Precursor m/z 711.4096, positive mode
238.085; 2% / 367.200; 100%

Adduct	[2M+Na]+
Formula	C20H28N2O3
Fragments	367.200 C20H28N2NaO3+
Smiles	CN(CC1CCCCO1)C(=O)C1CCCCN1C(=O)c1ccccc1
Instrument	Bruker timsTOF Pro 2
Collision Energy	60 eV
Ccs	251.7
